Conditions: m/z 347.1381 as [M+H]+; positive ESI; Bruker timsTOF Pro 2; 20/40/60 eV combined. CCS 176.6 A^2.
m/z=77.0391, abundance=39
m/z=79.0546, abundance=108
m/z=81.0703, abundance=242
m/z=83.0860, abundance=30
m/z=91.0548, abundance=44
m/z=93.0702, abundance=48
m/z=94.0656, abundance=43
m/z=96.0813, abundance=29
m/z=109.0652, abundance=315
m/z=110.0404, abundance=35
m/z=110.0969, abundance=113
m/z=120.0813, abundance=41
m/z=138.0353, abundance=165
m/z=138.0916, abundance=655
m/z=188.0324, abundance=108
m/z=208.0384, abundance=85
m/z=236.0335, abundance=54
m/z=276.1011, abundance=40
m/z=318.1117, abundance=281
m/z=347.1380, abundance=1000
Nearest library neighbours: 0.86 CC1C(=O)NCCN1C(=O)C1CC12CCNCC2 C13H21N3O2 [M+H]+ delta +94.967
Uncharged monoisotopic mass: 346.1304
Candidate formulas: C15H19N6O2P (+0.3 ppm), C16H18F4N2O2 (+1.1 ppm), C16H21F3N2OS (-5.3 ppm), C18H25ClF2S (-7.3 ppm); 77 CHNOPSFCl formulas within 10 ppm
What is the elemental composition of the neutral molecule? C16H18F4N2O2
In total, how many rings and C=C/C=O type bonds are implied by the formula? 7
In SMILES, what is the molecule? O=C(Nc1ccc(F)cc1OCC(F)(F)F)C1CC12CCNCC2
